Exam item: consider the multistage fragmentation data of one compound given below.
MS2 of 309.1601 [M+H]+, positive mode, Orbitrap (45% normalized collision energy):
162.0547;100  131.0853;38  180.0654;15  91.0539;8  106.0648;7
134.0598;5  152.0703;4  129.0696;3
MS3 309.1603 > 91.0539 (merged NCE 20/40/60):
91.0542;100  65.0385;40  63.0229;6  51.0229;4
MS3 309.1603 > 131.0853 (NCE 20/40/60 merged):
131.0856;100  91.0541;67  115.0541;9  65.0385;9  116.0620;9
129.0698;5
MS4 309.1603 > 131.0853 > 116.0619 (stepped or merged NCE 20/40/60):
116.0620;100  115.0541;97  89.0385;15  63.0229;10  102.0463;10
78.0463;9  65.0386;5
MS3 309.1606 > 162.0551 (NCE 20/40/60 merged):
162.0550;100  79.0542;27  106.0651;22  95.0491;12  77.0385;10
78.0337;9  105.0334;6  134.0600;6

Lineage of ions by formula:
C19H21N2O2+ -(C12H14N2O2)-> C7H7+
C19H21N2O2+ -(C9H10N2O2)-> C10H11+ -(CH3)-> C9H8+
C19H21N2O2+ -(C10H13N)-> C9H8NO2+
{"formula": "C19H20N2O2", "smiles": "O=C(c1cccc2c1OCCN2)N1CCC(c2ccccc2)C1"}
